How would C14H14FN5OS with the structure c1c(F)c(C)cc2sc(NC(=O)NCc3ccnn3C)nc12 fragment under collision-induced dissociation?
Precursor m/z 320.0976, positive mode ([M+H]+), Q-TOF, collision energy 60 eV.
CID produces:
mass,int
83.0614,10
95.0612,100
97.0459,5
112.0564,4
124.0561,7
138.0363,4
138.0671,29
141.0050,4
141.0182,24
154.0129,4
156.0288,14
168.0161,30
181.0236,5
182.0080,20
183.0397,37
209.0193,12
